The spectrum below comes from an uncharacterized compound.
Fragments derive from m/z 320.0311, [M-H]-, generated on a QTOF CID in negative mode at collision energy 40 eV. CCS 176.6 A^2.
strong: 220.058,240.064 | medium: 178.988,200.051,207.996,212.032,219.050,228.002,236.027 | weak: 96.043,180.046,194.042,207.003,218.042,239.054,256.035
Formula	C13H11ClF3NO3
Groups	carboxylic acid; amide; benzene ring; pyrrolidine; trifluoromethyl; aryl chloride
Smiles	c1(C(F)(F)F)cc(Cl)cc(C(=O)N2CCCC2C(=O)O)c1
